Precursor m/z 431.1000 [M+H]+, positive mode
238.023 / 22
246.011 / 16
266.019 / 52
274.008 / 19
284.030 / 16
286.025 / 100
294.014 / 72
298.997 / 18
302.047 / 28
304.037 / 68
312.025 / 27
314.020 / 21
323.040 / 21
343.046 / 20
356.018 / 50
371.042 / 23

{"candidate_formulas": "C17H23ClF4N2S2 (0.0 ppm), C17H17F3N4O4S (+1.1 ppm), C11H23Cl2F3N6O2S (-1.2 ppm), C20H19FN4O2S2 (-1.4 ppm); 153 CHNOPSFCl formulas within 5 ppm", "formula": "C17H17F3N4O4S", "precursor_ion": "C17H18F3N4O4S+", "smiles": "Cc1[nH]nc(C(F)(F)F)c1Cc1sc2c(c1C(=O)O)c(=O)n(C)c(=O)n2C(C)C", "instrument": "Orbitrap ID-X", "collision_energy": "NCE 60%"}
